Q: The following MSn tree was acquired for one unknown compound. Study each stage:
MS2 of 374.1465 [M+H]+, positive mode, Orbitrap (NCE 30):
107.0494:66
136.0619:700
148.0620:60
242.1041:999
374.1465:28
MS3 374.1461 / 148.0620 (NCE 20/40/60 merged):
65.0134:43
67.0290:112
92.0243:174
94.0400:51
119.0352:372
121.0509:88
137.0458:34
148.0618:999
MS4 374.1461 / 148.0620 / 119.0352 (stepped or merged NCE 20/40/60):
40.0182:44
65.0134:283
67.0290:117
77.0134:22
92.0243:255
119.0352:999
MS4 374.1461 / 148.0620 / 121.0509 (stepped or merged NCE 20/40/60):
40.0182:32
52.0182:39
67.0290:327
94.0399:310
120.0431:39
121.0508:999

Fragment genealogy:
C17H20N5O5+, minus C11H14O5 gives C6H6N5+, minus CH3N gives C5H3N4+
C17H20N5O5+, minus C11H14O5 gives C6H6N5+, minus CHN gives C5H5N4+
Formula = C17H19N5O5
Smiles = OCC1OC(n2cnc3c(NCc4ccc(O)cc4)ncnc32)C(O)C1O
Name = N6-(4-Hydroxybenzyl)-adenosine
Reported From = Solanum lycopersicum, Gastrodia elata
